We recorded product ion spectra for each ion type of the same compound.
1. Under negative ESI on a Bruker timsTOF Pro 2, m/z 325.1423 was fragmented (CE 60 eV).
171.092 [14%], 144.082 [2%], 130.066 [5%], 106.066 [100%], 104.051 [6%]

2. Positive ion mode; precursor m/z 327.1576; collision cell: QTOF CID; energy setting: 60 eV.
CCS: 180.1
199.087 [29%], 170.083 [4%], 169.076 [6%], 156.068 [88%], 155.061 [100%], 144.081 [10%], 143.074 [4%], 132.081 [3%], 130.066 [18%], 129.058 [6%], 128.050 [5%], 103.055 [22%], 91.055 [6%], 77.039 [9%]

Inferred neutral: 326.1496 from 325.1423 as [M-H]-, 326.1503 from 327.1576 as [M+H]+
1. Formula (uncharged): C16H18N6O2
2. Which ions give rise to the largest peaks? from the [M-H]- precursor, 171.092 C11H11N2-
3. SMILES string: Cc1ccc(-n2nc(C(=O)N(C)Cc3n[nH]c(=O)[nH]3)cc2C)cc1
